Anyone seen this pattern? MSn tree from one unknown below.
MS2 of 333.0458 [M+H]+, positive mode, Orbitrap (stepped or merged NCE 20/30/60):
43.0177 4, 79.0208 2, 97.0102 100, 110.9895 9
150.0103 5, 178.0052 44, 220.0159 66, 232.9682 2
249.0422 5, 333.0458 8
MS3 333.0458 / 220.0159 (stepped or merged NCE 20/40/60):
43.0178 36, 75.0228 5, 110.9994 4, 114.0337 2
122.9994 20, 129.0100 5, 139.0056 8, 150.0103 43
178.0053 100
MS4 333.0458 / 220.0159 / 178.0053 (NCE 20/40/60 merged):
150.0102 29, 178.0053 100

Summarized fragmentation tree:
C16H14ClN2O2S+, minus C5H7NS gives C11H7ClNO2+, minus C2H2O gives C9H5ClNO+
Question: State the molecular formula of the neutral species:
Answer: C16H13ClN2O2S
Question: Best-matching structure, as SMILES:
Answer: c1(-c2noc(C)c2C(=O)NCc2ccsc2)ccccc1Cl
